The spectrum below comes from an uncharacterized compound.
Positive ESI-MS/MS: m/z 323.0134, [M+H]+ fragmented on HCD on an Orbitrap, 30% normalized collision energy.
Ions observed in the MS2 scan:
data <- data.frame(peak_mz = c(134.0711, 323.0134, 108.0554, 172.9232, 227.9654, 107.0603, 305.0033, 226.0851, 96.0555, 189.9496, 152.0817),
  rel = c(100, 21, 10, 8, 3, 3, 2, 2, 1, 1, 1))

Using [M+H]+, the arithmetic 323.0134 - 1.0073 gives 322.0061 Da for M.
Allowing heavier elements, C12H11BrN4O2 fits at -1.3 ppm (RDBE 9).
Peak-by-peak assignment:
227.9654 C8H7BrNO2+, loss of C4H5N3
172.9232 C5H2BrO2+, loss of C7H10N4
134.0711 C7H8N3+, loss of C5H4BrNO2
108.0554 C5H6N3+, loss of C7H6BrNO2
Which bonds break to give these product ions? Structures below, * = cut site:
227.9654 *CC(C*)NC(=O)c1ccc(Br)o1
172.9232 *C(=O)c1ccc(Br)o1
134.0711 *C1CN(c2cnccn2)C1
With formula C12H11BrN4O2, the structure that explains the spectrum is c1cncc(N2CC(NC(=O)c3ccc(Br)o3)C2)n1.
